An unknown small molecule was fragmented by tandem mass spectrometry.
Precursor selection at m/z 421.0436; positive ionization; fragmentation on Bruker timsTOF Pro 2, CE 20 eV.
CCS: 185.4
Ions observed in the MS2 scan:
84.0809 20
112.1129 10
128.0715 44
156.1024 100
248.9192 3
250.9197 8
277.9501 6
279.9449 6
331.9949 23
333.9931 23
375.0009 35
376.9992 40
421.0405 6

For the [M+H]+ case the neutral comes to 421.0436 - 1.0073 = 420.0363 Da.
The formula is C15H21BrN2O5S (+2.1 ppm, RDBE 6).
Peak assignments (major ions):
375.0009 C13H16BrN2O4S+, loss of ethanol (C2H6O)
331.9949 C12H15BrNO3S+, loss of C3H7NO2
277.9501 C8H9BrNO3S+, loss of C7H13NO2
156.1024 C8H14NO2+, loss of C7H8BrNO3S
128.0715 C6H10NO2+, loss of C9H12BrNO3S
112.1129 C7H14N+, loss of C8H8BrNO5S
84.0809 C5H10N+, loss of C10H12BrNO5S; tetrahydropyridinium (piperidine type)
Substructures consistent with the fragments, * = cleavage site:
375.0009 *C(=O)N1CCC(NS(=O)(=O)c2ccc(OC)c(Br)c2)CC1
331.9949 *CCC(CC*)NS(=O)(=O)c1ccc(OC)c(Br)c1
277.9501 *C(*)NS(=O)(=O)c1ccc(OC)c(Br)c1
156.1024 *C1CCN(C(=O)OCC)CC1
Answer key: ethyl 4-(3-bromo-4-methoxybenzenesulfonamido)piperidine-1-carboxylate (C15H21BrN2O5S); SMILES CCOC(=O)N1CCC(NS(=O)(=O)c2ccc(OC)c(Br)c2)CC1
